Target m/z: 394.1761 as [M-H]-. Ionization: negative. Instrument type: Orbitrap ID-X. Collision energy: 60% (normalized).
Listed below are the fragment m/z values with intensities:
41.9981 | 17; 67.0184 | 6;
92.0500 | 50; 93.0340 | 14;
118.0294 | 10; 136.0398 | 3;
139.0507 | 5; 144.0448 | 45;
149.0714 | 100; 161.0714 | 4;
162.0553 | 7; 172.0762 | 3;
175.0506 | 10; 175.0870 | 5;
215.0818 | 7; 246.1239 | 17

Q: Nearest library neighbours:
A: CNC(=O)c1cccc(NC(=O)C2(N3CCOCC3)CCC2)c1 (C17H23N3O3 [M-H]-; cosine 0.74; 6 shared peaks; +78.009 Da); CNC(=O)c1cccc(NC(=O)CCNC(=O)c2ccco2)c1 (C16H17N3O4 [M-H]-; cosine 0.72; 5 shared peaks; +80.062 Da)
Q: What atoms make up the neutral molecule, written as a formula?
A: C22H25N3O4
Q: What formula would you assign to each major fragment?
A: 246.1239 C13H16N3O2-, 175.0506 C9H7N2O2-, 149.0714 C8H9N2O-, 144.0448 C9H6NO-, 118.0294 C7H4NO-, 93.0340 C6H5O-, 92.0500 C6H6N-, 41.9981 CNO-
Q: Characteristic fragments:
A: 41.9981 = cyanate
Q: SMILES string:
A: CCOc1ccccc1C(=O)N1CCCC1C(=O)Nc1cccc(C(=O)NC)c1
